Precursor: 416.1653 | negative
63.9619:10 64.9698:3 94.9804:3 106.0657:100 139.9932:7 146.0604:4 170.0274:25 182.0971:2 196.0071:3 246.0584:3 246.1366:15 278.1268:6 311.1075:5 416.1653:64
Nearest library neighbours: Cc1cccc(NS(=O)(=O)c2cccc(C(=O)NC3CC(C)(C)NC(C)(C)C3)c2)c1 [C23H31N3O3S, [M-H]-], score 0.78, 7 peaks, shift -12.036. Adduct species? [M-H]-. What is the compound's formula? C21H27N3O4S. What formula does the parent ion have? C21H26N3O4S-. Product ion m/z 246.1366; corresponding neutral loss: C7H8NO2S. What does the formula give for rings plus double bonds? 10. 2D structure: CC1CN(CCNC(=O)c2cccc(S(=O)(=O)N(C)c3ccccc3)c2)CCO1. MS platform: Orbitrap ID-X. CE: stepped or merged NCE 20/45/60.
